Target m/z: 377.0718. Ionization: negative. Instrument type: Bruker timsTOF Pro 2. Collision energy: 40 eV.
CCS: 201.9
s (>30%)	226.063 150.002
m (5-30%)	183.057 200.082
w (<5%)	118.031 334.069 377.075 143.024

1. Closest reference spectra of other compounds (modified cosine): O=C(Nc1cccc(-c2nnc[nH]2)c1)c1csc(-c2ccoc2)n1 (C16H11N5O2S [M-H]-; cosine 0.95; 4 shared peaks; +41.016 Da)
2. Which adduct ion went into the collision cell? [M-H]-
3. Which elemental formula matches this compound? C19H14N4O3S
4. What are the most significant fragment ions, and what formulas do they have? 226.063 C12H8N3O2-, 183.057 C11H7N2O-, 150.002 C7H4NOS-
5. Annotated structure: Cc1cc(=O)[nH]c(-c2cccc(NC(=O)c3csc(-c4ccco4)n3)c2)n1
